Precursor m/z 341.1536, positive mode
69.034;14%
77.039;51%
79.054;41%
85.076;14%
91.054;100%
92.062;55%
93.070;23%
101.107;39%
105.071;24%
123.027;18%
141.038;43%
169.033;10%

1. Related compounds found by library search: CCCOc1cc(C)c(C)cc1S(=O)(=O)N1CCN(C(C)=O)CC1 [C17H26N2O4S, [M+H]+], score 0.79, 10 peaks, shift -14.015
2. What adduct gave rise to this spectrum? [M+H]+
3. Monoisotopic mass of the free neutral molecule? 340.1457
4. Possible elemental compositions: C16H24N2O4S (+1.9 ppm), C17H17FN6O (+4.5 ppm), C14H27ClFN2O2P (-5.7 ppm); 59 CHNOPSFCl formulas within 10 ppm
5. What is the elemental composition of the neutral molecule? C16H24N2O4S
6. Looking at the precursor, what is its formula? C16H25N2O4S+
7. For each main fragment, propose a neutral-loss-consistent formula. 141.038 C7H9OS+; 123.027 C7H7S+; 105.071 C8H9+; 101.107 C5H13N2+; 93.070 C7H9+; 92.062 C7H8+; 91.054 C7H7+; 77.039 C6H5+
8. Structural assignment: CCOc1cc(C)c(C)cc1S(=O)(=O)N1CCN(C(C)=O)CC1
9. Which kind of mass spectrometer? Bruker timsTOF Pro 2
10. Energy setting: 60 eV
11. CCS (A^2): 179.8
